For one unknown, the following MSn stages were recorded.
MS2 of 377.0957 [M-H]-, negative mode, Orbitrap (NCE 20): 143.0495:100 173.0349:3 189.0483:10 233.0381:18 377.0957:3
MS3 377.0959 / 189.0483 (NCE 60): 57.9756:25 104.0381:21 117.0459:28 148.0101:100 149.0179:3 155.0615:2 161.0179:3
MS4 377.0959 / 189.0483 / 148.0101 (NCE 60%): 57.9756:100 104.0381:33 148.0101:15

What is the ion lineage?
C21H17N2O3S-, minus C11H8O3 gives C10H9N2S-, minus C3H5 gives C7H4N2S-
{"formula": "C21H18N2O3S", "smiles": "O=C(O)Cn1c(SCCOc2cccc3ccccc23)nc2ccccc21"}
